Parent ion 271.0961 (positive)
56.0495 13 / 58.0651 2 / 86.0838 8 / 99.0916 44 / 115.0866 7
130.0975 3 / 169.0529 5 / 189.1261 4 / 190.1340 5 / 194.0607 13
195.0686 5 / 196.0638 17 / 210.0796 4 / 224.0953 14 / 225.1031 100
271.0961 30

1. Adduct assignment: [M+H]+
2. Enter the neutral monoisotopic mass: 270.0884
3. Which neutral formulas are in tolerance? C14H16F2OS (-0.6 ppm), C11H15ClN4O2 (+1.7 ppm), C9H20ClN2O3P (-4.4 ppm), C6H16Cl2N8 (+4.9 ppm); 17 CHNOPSFCl formulas within 5 ppm
4. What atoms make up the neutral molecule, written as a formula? C11H15ClN4O2
5. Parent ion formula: C11H16ClN4O2+
6. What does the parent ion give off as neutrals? NO2 (a nitro radical) to 225.1031
7. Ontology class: Pyridines and derivatives / Halopyridines
8. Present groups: nitro, pyridine, aryl chloride
9. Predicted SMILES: CCN(Cc1ccc(Cl)nc1)C(=C[N+](=O)[O-])NC
10. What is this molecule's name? Nitenpyram
11. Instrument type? Orbitrap ID-X
12. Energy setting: 15% (normalized)
